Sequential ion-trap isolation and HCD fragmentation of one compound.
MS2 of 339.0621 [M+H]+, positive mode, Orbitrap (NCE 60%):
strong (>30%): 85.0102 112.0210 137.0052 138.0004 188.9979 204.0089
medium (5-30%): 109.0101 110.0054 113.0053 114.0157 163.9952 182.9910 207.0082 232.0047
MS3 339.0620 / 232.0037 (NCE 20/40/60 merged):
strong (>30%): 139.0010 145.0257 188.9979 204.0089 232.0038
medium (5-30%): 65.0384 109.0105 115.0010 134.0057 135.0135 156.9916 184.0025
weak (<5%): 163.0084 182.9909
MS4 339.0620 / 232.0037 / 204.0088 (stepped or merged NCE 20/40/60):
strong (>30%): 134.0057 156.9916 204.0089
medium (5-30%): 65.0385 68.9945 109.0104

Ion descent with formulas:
C12H14F3N2O4S+, minus C3H9NO3 gives C9H5F3NOS+, minus CO gives C8H5F3NS+
{"formula": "C12H13F3N2O4S", "smiles": "CCOC(=O)C1C(c2cccs2)NC(=O)NC1(O)C(F)(F)F"}
